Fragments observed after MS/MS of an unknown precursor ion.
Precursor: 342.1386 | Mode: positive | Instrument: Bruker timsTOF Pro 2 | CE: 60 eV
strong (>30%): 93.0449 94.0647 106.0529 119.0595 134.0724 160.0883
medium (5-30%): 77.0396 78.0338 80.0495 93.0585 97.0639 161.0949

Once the [M+H]+ adduct is accounted for, M = 342.1386 - 1.0073 = 341.1313 Da.
55 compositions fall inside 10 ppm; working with C17H19N5OS (+0.9 ppm; RDBE 11).
So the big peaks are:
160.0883 C9H10N3+, loss of C8H10N2OS
134.0724 C7H8N3+, loss of C10H12N2OS
119.0595 C7H7N2+, loss of C10H13N3OS
106.0529 C6H6N2+, loss of C11H14N3OS
93.0449 C5H5N2+, loss of C12H15N3OS
77.0396 C6H5+, loss of C11H15N5OS; phenyl
For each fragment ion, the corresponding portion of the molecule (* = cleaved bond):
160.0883 *Cc1nnc(C2CC2)n1C1CC1
119.0595 *c1ccc2nc(*)[nH]c2c1
Structure: COc1ccc2nc(SCc3nnc(C4CC4)n3C3CC3)[nH]c2c1 (C17H19N5OS).
